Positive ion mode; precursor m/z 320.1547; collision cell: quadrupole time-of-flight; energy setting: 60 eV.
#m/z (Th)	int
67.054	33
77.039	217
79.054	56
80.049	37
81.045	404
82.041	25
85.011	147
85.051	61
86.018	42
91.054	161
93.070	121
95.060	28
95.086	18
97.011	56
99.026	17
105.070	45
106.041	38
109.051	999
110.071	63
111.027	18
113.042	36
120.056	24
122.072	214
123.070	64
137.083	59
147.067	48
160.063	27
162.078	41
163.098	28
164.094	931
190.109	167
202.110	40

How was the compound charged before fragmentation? [M+H]+. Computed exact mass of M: 319.1467. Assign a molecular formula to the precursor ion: C15H22N5OS+. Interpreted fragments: 190.109 C9H12N5+; 164.094 C7H10N5+; 91.054 C7H7+; 85.011 C4H5S+; 77.039 C6H5+. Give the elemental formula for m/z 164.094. C7H10N5+. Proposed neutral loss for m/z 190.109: C6H10OS. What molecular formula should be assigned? C15H21N5OS. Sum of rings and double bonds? 8. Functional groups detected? thioether; pyrimidine. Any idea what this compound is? 5,6-dimethyl-N-{6-oxa-2-thiaspiro[4.5]decan-9-yl}-[1,2,4]triazolo[1,5-a]pyrimidin-7-amine. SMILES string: c1(NC2CCOC3(CCSC3)C2)c(C)c(C)nc2ncnn12.
